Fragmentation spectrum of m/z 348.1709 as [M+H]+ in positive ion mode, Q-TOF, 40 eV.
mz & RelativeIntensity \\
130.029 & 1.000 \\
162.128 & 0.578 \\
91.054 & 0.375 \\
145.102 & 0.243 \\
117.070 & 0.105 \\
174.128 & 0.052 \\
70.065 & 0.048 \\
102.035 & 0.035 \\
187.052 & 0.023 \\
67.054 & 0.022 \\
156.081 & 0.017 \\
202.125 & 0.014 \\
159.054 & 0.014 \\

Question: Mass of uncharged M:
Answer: 347.1634
Question: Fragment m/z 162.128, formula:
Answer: C11H16N+
Question: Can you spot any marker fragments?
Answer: 91.054 = benzyl/tropylium; 70.065 = pyrrolinium (proline/pyrrolidine immonium)
Question: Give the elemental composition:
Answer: C21H21N3O2
Question: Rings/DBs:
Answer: 13
Question: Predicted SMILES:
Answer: N#Cc1ccc(C(=O)NCC(=O)N2CCCC2Cc2ccccc2)cc1
